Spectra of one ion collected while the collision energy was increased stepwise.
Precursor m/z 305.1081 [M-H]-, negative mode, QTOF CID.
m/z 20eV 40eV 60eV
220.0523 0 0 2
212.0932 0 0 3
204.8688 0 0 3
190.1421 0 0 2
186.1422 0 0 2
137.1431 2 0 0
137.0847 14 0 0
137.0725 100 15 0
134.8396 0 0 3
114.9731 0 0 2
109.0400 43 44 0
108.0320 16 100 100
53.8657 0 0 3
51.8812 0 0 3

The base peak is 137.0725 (C7H9N2O-) when the collision energy is low and 108.0320 (C5H4N2O-) when it is high.
Fragments: 137.0725 C7H9N2O-, 109.0400 C5H5N2O-, 108.0320 C5H4N2O-
Formula: C14H18N4O2S
Smiles: CCOc1ncccc1NC(=O)NC(C)c1nc(C)cs1
Name: 1-(2-ethoxypyridin-3-yl)-3-[1-(4-methyl-1,3-thiazol-2-yl)ethyl]urea
